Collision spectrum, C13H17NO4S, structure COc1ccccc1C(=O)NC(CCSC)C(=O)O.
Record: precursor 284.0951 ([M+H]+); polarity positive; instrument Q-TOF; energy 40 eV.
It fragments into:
MAJOR (above 30% of base peak): 135.0447 [C8H7O2+]
MODERATE (5-30%): 77.0387 [C6H5+]	92.0257 [C6H4O+]
MINOR (below 5%): 79.0543 [C6H7+]
